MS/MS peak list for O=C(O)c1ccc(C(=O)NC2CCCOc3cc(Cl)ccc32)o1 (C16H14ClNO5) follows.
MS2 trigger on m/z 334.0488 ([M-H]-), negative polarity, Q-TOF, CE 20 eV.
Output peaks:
m/z	rel_int
290.060	100
262.064	4
248.051	3
231.009	4
179.027	2
110.026	17
109.018	11
CCS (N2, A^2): 186.6
